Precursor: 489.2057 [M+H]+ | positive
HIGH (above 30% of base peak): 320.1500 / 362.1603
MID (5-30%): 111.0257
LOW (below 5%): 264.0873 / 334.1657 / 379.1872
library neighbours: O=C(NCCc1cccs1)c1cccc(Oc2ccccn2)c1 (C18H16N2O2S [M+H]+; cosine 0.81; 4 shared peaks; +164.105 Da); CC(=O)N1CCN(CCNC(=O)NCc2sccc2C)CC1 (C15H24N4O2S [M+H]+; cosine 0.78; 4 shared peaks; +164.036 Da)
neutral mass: 488.1994
formula: C26H28N6O2S
fragments: 362.1603 C20H20N5O2+, 320.1500 C18H18N5O+, 111.0257 C6H7S+
name: 3-[9-(4-butoxyphenyl)pyrazolo[1,5-a][1,2,4]triazolo[3,4-c]pyrazin-3-yl]-N-[2-(2-thienyl)ethyl]propanamide
smiles: CCCCOc1ccc(-c2cc3c4nnc(CCC(=O)NCCc5cccs5)n4ccn3n2)cc1
instrument: Orbitrap ID-X
collision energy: NCE 45
